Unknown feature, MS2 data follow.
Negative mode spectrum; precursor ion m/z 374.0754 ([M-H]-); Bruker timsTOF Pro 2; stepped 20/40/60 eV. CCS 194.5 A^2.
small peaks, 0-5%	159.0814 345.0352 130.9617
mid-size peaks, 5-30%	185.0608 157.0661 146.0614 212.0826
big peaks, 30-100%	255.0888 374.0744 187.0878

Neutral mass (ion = [M-H]-): 374.0754 + 1.0073 = 375.0827 Da.
formula_candidates=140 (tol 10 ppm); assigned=C16H17N5O2S2; error=+0.8 ppm; rdbe=11
Explaining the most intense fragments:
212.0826 C12H10N3O-, loss of C4H6N2OS2
187.0878 C11H11N2O-, loss of C5H5N3OS2
Fragment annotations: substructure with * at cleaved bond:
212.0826 *NC(=O)c1cc(-c2ccc(C)c(C)c2*)n[nH]1
187.0878 *c1cc(-c2ccc(C)c(C)c2O)n[nH]1
ID: CCSc1nnc(NC(=O)c2cc(-c3ccc(C)c(C)c3O)n[nH]2)s1  FORMULA: C16H17N5O2S2
